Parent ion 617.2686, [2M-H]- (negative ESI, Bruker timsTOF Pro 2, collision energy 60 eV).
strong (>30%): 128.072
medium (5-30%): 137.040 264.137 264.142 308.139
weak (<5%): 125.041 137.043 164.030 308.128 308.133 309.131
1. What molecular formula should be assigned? C16H20FNO4
2. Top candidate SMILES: COc1ccc(CCC(=O)N2CCC(C(=O)O)CC2)cc1F
